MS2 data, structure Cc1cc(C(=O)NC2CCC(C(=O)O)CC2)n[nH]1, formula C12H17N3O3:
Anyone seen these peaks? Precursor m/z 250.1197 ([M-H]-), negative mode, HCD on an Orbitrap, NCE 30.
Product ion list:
{"MZ": [41.9981, 81.0453, 124.0511, 124.0763, 147.0922, 168.0660, 232.1084, 250.1190], "y": [14, 35, 39, 7, 88, 18, 100, 53]}
